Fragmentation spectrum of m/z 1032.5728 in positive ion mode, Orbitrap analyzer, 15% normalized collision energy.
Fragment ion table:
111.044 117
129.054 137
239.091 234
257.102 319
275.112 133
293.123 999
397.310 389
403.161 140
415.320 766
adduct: [M+NH4]+
formula: C51H82O20
smiles: CC1CCC2(OC1)OC1CC3C4CC=C5CC(OC6OC(CO)C(OC7OC(C)C(OC8OC(C)C(O)C(O)C8O)C(O)C7O)C(O)C6OC6OC(C)C(O)C(O)C6O)CCC5(C)C4CCC3(C)C1C2C
name: Formosanin C
